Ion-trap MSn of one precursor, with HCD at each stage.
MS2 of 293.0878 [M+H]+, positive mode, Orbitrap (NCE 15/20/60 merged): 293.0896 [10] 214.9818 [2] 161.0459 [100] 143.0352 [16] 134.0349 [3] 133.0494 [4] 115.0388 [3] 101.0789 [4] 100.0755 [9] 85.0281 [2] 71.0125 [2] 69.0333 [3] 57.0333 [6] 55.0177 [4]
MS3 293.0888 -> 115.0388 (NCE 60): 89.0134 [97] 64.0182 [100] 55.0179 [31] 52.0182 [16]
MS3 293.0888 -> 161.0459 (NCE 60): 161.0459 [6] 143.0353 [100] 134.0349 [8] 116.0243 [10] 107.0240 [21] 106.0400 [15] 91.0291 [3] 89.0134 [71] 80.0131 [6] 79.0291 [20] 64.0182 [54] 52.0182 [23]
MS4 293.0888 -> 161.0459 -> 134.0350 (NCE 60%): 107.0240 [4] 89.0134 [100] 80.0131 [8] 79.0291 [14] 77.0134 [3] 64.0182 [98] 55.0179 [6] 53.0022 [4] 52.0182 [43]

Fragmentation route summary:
C12H13N4O5+ -(C7H6N4O2)-> C5H7O3+
C12H13N4O5+ -(C5H8O4)-> C7H5N4O+ -(CHN)-> C6H4N3O+
Which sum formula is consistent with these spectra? C12H12N4O5
What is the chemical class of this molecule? Nucleosides, nucleotides, and analogues / Pyrrolopyrimidine nucleosides and nucleotides
Putative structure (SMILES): N#Cc1cn(C2OC(CO)C(O)C2O)c2nc[nH]c(=O)c12
Identity: Jaspamycin
